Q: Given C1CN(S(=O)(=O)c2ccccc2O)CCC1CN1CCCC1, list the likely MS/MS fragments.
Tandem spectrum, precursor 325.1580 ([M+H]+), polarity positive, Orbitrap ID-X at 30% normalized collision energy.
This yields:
tall: [98.096 [C6H12N+], 254.085 [C12H16NO3S+]]
medium: [169.170 [C10H21N2+], 325.158 [C16H25N2O3S+]]
